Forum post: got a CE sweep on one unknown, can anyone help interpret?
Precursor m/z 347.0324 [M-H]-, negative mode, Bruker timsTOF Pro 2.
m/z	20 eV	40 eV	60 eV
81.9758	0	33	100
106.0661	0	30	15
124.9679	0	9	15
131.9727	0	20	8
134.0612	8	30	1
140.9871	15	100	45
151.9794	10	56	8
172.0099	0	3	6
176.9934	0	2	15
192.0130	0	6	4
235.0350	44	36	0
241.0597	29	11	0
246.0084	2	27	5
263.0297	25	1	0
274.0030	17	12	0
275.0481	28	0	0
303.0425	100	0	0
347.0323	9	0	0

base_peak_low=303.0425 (C12H10F3N2O2S-); base_peak_high=81.9758 (C3NS-)
Formula	C13H11F3N2O4S
Smiles	CCC(NC(=O)c1cc(C(=O)O)co1)c1nc(C(F)(F)F)cs1
